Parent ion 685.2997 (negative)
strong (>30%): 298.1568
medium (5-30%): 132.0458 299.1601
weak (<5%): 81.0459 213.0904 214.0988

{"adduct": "[2M-H]-", "neutral_mass": "343.1532", "formula": "C18H21N3O4", "groups": "carboxylic acid, amide, benzene ring, pyrazole", "smiles": "Cc1cc(C(=O)Nc2cccc(CC(=O)O)c2)n(C2CCOCC2)n1", "instrument": "Bruker timsTOF Pro 2", "collision_energy": "60 eV", "ccs": "259.5"}
